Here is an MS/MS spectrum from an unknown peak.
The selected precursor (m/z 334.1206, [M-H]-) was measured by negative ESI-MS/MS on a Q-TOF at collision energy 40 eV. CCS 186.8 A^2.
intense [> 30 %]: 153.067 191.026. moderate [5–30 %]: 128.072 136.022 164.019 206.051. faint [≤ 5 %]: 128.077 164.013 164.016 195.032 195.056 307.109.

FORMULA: C16H18FN3O4
SMILES: COc1ccc(C(=O)NCc2nnc(C3CCCOC3)o2)cc1F
